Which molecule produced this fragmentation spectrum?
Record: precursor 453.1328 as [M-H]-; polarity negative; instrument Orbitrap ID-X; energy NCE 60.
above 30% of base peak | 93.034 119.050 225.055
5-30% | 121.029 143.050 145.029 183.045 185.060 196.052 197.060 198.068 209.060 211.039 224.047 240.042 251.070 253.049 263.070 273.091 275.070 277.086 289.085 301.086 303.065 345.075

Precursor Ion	C28H21O6-
Fragments	345.075 C21H13O5-, 273.091 C19H13O2-, 225.055 C14H9O3-, 211.039 C13H7O3-, 197.060 C13H9O2-, 121.029 C7H5O2-, 119.050 C8H7O-, 93.034 C6H5O-
Formula	C28H22O6
Class	Phenylpropanoids and polyketides > 2-arylbenzofuran flavonoids
Np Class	Shikimates and Phenylpropanoids > Stilbenoids
Name	Epsilon-viniferin
Smiles	Oc1cc(O)cc(C2c3c(C=Cc4ccc(O)cc4)cc(O)cc3OC2c2ccc(O)cc2)c1
